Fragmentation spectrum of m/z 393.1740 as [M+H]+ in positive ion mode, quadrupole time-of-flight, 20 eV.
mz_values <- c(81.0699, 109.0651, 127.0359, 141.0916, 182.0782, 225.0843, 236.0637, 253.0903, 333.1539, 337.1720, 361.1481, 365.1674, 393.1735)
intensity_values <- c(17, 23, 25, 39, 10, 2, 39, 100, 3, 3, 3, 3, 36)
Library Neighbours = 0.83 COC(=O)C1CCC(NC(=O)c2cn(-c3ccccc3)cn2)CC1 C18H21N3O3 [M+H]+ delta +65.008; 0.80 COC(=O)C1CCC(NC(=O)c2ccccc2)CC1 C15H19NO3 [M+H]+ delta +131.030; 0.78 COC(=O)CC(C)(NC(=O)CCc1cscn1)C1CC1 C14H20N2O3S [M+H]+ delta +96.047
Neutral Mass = 392.1660
Formula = C19H22F2N4O3
Smiles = COC(=O)C1CCC(NC(=O)c2nnn(Cc3ccc(F)cc3F)c2C)CC1
